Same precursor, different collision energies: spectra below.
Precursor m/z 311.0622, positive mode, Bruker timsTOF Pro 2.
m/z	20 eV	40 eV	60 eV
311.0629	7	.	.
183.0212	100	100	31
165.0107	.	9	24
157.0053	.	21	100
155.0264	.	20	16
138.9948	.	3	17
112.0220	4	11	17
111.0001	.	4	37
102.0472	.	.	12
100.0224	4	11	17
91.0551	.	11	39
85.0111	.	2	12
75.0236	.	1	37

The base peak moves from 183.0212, C9H8ClO2+, at the lowest energy to 157.0053, C7H6ClO2+, at the highest.
Which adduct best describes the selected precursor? [M+H]+. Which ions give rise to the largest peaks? 183.0212 C9H8ClO2+; 165.0107 C9H6ClO+; 157.0053 C7H6ClO2+; 155.0264 C8H8ClO+; 138.9948 C7H4ClO+; 112.0220 C5H6NS+; 111.0001 C6H4Cl+; 102.0472 C8H6+. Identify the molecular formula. C14H15ClN2O2S. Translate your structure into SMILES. Cc1ncsc1CNCc1cc(Cl)c2c(c1)OCCO2.
